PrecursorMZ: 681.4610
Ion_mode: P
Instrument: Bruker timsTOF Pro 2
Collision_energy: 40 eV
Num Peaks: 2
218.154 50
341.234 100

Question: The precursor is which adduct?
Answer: [2M+H]+
Question: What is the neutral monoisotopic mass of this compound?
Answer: 340.2263
Question: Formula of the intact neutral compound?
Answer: C20H28N4O
Question: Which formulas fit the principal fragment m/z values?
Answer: 341.234 C20H29N4O+, 218.154 C14H20NO+
Question: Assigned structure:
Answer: OCC1(Cc2ccccc2)CCN(Cc2nnc3n2CCCC3)CC1
